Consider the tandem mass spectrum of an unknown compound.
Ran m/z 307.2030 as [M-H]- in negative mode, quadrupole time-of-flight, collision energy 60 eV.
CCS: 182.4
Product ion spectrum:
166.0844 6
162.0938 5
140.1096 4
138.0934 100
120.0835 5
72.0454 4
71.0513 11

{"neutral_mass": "308.2100", "precursor_ion": "C17H27N2O3-", "formula": "C17H28N2O3", "name": "N-cyclopentyl-N'-(2-cyclopropyloxan-4-yl)butanediamide", "smiles": "O=C(CCC(=O)NC1CCOC(C2CC2)C1)NC1CCCC1"}
